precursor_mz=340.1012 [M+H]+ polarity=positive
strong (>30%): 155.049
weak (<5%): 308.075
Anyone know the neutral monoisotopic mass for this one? 339.0929. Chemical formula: C19H17NO3S. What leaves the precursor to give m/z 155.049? C8H11NO2S. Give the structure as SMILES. CCc1cc(C(=O)OC)c(NC(=O)c2cccc3ccccc23)s1. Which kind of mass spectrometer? Orbitrap ID-X. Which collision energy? NCE 15.
